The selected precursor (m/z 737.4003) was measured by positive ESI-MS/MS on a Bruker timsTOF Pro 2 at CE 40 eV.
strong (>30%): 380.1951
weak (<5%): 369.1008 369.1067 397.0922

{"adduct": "[2M+Na]+", "neutral_mass": "357.2052", "formula": "C20H27N3O3", "fragments": "380.1951 C20H27N3NaO3+"}
